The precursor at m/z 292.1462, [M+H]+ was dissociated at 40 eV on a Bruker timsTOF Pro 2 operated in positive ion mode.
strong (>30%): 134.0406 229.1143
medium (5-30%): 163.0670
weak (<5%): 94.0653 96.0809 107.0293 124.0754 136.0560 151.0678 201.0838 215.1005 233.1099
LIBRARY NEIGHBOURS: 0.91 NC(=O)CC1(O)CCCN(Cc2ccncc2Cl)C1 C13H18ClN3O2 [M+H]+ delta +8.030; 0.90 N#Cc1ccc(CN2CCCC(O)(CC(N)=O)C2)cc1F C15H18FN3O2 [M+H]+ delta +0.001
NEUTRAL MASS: 291.1383
CANDIDATE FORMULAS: C8H18FN9S (-0.2 ppm), C12H19F2N3O3 (-1.8 ppm), C15H18FN3O2 (+2.1 ppm), C18H17N3O (+6.0 ppm), C12H22FN3O2S (-9.5 ppm); 18 CHNOPSFCl formulas within 10 ppm
FORMULA: C15H18FN3O2
FRAGMENTS: 229.1143 C14H14FN2+, 163.0670 C9H8FN2+, 134.0406 C8H5FN+
NAME: 2-{1-[(2-cyano-5-fluorophenyl)methyl]-3-hydroxypiperidin-3-yl}acetamide
SMILES: N#Cc1ccc(F)cc1CN1CCCC(O)(CC(N)=O)C1
